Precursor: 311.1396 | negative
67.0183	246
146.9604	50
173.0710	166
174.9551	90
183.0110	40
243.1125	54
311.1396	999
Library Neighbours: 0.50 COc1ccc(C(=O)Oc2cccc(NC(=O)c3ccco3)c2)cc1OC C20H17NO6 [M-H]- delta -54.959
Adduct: [M-H]-
Neutral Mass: 312.1474
Candidate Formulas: C13H21ClN6O (+1.1 ppm), C12H21N6O2P (+1.7 ppm), C18H20N2O3 (-1.7 ppm), C13H23F3N2OS (-4.6 ppm), C11H25FN4OS2 (+4.8 ppm); 19 CHNOPSFCl formulas within 5 ppm
Formula: C18H20N2O3
Smiles: C1CCc2ccc(NC(=O)c3ccco3)cc2N1C(=O)C(C)C
Instrument: Orbitrap ID-X
Collision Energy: stepped or merged NCE 20/45/60
